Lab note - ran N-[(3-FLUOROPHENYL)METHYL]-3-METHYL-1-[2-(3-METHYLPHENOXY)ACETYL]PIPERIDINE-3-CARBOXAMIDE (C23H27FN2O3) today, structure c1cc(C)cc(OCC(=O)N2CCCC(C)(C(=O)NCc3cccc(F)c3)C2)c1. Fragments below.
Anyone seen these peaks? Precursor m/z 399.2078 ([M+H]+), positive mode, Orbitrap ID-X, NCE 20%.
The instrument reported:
98.096/6.9;
109.045/2.9;
218.154/5.6;
233.145/19.7;
246.149/100.0;
274.144/4.8;
291.151/19.0;
354.187/2.3;
381.198/10.1;
399.208/96.1
